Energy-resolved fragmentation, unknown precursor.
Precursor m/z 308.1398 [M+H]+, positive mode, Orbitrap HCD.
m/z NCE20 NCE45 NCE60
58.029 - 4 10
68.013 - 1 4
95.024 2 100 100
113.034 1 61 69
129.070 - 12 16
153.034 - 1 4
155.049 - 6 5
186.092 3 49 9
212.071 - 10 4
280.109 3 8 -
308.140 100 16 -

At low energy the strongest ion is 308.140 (C18H18N3O2+), but at high energy 95.024 (C4H3N2O+) outgrows it.
Question: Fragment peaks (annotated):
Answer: 212.071 C13H10NO2+; 186.092 C12H12NO+; 129.070 C10H9+; 95.024 C4H3N2O+
Question: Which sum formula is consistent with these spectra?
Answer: C18H17N3O2
Question: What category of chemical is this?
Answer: Benzenoids > Naphthalenes > Naphthalenecarboxylic acids and derivatives
Question: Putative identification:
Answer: Orteronel
Question: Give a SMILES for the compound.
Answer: c1ncc2n1CCC2(O)c1ccc2cc(C(=O)NC)ccc2c1
